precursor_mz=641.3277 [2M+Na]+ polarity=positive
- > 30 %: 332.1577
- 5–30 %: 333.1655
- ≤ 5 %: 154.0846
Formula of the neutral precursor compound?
C15H23N3O4
Assign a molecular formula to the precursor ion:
C30H46N6NaO8+
MS2 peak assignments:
332.1577 C15H23N3NaO4+
Give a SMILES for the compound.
CCOc1ccc(NC(=O)N2CC(CO)C(CO)C2)nc1C
Instrument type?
Bruker timsTOF Pro 2
Energy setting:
40 eV
CCS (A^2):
260.1
